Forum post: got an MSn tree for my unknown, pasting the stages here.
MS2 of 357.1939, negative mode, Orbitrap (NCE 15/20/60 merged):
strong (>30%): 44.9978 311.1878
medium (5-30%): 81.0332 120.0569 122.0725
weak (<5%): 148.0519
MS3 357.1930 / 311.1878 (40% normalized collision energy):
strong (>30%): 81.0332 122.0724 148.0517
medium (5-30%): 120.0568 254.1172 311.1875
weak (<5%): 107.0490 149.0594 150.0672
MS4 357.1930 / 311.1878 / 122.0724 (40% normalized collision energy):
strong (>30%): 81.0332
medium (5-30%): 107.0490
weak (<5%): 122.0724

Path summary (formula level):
C19H25N4O3-, minus CH2O2 gives C18H23N4O-, minus C12H15NO gives C6H8N3-
Question: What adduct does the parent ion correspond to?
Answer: [M+HCOO]-
Question: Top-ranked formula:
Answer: C18H24N4O
Question: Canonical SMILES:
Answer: CC(C)CC(NC(=O)C1CCn2ncnc2C1)c1ccccc1
